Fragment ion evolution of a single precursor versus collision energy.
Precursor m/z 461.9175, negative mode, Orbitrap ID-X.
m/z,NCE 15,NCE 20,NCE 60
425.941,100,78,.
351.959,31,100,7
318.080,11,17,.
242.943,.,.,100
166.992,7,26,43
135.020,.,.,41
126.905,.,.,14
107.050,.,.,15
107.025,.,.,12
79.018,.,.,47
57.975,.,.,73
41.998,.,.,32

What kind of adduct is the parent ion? [M+Cl]-
Formula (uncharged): C14H10IN3O3S
Molecular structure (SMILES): O=C(CSc1nnc(-c2ccco2)o1)Nc1ccc(I)cc1
